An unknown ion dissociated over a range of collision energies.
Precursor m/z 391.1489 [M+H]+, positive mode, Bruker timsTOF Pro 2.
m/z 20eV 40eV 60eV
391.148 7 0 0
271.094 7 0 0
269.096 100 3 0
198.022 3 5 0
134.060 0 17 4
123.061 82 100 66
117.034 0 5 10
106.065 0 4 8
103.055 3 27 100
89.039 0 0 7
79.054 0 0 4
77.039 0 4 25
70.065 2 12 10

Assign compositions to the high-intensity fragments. 134.060 C8H8NO+; 123.061 C8H8F+; 117.034 C8H5O+; 103.055 C8H7+; 77.039 C6H5+; 70.065 C4H8N+
Formula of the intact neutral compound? C20H23FN2O3S
2D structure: Cc1ccc(S(=O)(=O)N2CCCC2)cc1C(=O)NC(C)c1ccc(F)cc1
